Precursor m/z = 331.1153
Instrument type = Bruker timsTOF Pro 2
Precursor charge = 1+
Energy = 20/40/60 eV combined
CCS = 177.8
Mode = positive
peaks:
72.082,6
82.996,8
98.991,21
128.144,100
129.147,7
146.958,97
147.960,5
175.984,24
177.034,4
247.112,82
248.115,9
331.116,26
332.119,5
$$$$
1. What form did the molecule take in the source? [M+H]+
2. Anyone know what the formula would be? C14H22N2O3S2
3. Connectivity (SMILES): CC(C)CCN(C(=O)CNS(=O)(=O)c1cccs1)C1CC1
